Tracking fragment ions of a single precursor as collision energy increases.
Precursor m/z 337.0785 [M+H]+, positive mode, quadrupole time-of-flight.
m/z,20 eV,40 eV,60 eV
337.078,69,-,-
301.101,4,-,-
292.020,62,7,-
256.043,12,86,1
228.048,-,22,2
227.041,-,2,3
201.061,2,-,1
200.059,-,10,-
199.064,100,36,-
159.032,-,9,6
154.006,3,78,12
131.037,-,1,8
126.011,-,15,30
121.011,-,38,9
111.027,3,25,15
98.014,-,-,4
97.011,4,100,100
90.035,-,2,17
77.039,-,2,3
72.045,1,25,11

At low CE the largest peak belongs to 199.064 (C9H12ClN2O+); by high CE, 97.011 (C5H5S+) is largest.
Identify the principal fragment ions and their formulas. 292.020 C14H11ClNO2S+, 256.043 C14H10NO2S+, 228.048 C13H10NOS+, 199.064 C9H12ClN2O+, 154.006 C7H5ClNO+, 126.011 C6H5ClN+, 121.011 C7H5S+, 111.027 C6H7S+. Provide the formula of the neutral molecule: C16H17ClN2O2S. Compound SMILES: CN(C)C(=O)c1ccc(Cl)c(NC(=O)CCc2ccsc2)c1.
